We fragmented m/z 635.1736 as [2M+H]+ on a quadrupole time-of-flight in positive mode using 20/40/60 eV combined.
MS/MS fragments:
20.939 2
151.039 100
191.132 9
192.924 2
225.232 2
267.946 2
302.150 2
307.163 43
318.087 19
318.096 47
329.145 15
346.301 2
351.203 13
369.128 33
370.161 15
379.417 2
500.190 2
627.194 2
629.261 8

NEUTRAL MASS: 317.0819
FORMULA: C17H16ClNO3
RDBE: 10
SMILES: O=C(NC1(c2cccc(Cl)c2)CC1)c1occ2c1CCOC2
